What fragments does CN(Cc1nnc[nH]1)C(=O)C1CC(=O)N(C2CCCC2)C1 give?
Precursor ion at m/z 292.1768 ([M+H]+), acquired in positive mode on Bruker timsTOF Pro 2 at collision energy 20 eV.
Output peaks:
82.040=0.023[C3H4N3+] 98.097=0.529[C6H12N+] 113.082=0.150[C4H9N4+] 114.055=0.039[C5H8NO2+] 195.088=1.000[C8H11N4O2+] 224.115=0.275[C9H14N5O2+] 292.177=0.382[C14H22N5O2+]
CCS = 168.0
